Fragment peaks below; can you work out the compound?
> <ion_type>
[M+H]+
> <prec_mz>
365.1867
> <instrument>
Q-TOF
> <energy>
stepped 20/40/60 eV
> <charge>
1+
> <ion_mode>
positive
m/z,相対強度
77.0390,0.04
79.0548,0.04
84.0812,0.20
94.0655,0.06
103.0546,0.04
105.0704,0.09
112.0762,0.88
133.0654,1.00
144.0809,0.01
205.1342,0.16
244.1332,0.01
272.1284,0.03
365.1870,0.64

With [M+H]+ as the ion type, we get M = 365.1867 - 1.0073 = 364.1794.
Within 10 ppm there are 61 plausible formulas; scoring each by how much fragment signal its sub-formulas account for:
C19H25FN2O4 -1.1 ppm, 100%
C22H24N2O3 +2.0 ppm, 100%
C12H22F2N8O3 +3.1 ppm, 100%
C17H25ClN6O +4.4 ppm, 100%
C16H25N6O2P +4.8 ppm, 100%
Result: C22H24N2O3 (+2.0 ppm, RDBE 12). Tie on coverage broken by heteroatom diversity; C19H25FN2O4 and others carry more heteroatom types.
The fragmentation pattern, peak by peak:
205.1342 C12H17N2O+, loss of C10H8O2
133.0654 C9H9O+, loss of C13H16N2O2
112.0762 C6H10NO+, loss of C16H15NO2
105.0704 C8H9+, loss of C14H16N2O3
103.0546 C8H7+, loss of C14H18N2O3
94.0655 C6H8N+, loss of C16H17NO3
84.0812 C5H10N+, loss of C17H15NO3; tetrahydropyridinium (piperidine type)
79.0548 C6H7+, loss of C16H18N2O3
77.0390 C6H5+, loss of C16H20N2O3; phenyl
Proposed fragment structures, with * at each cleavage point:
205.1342 *N1CCC(C(=O)Nc2ccccc2)CC1
133.0654 *Cc1ccc2c(c1)CCO2
94.0655 *Nc1ccccc1
84.0812 *C1CCN(*)CC1
Structure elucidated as O=C(Nc1ccccc1)C1CCN(C(=O)Cc2ccc3c(c2)CCO3)CC1; its formula is C22H24N2O3.
